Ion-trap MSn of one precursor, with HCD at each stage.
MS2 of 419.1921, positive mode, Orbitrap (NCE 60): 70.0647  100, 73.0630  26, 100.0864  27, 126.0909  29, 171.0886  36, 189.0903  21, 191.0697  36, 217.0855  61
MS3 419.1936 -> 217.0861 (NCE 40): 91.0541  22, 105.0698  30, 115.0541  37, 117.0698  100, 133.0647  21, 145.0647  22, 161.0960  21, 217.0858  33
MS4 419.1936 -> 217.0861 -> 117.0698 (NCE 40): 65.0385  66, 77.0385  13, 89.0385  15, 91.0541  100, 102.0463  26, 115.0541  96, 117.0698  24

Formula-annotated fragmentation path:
C20H27N4O6+ -(C7H14N4O3)-> C13H13O3+ -(C4H4O3)-> C9H9+
Adduct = [M+H]+
Formula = C20H26N4O6
Smiles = CCc1cc(=O)oc2cc(OC(C)C(=O)NC(CCCN=C(N)N)C(=O)O)ccc12
Name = EiM08-08824
